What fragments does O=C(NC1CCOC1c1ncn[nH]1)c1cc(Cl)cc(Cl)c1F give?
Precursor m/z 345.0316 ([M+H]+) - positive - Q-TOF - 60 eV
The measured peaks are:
# intense, >30%
162.9519 190.9465 190.9583
# moderate, 5-30%
127.9829 142.9455
# faint, <5%
70.0410 96.0196 107.9768 110.0722 126.9748 160.9562
Ion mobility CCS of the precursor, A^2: 174.7
